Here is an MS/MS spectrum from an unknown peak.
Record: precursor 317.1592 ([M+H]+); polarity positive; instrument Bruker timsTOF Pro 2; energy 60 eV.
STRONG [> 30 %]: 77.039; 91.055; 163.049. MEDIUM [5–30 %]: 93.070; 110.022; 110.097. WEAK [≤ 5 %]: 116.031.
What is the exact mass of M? 316.1511. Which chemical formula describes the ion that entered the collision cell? C14H20F3N4O+. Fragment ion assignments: 163.049 C6H6F3N2+; 93.070 C7H9+; 91.055 C7H7+. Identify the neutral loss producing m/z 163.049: C8H14N2O. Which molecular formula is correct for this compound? C14H19F3N4O. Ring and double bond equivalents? 6. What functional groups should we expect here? amide, primary amine, pyrazole, trifluoromethyl. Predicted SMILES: Cn1nc(CNC(=O)C2CC3CC(N)C3C2)cc1C(F)(F)F.
